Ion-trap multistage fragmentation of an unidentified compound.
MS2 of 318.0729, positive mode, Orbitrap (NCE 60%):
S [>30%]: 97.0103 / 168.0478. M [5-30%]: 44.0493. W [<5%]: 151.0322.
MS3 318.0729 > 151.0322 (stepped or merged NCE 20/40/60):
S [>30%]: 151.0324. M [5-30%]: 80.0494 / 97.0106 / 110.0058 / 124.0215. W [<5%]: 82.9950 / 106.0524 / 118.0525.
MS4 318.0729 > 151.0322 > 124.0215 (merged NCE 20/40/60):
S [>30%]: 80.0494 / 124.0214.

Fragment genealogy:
C15H16N3OS2+ -(C8H9NOS)-> C7H7N2S+ -(CHN)-> C6H6NS+
Q: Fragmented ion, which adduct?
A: [M+H]+
Q: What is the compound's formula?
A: C15H15N3OS2
Q: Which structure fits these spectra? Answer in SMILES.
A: O=C(Cc1cccs1)NCCn1ccc(-c2ccsc2)n1
